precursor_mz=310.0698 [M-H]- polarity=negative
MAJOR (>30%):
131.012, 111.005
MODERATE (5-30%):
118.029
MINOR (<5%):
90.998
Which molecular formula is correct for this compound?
C15H12F3NO3
Which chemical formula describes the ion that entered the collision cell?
C15H11F3NO3-
Structure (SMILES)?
COc1ccc(NC(=O)c2c(F)ccc(F)c2F)cc1CO
Which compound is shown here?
2,3,6-trifluoro-N-[3-(hydroxymethyl)-4-methoxyphenyl]benzamide
Instrument:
Bruker timsTOF Pro 2
Which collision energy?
40 eV
CCS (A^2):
170.9
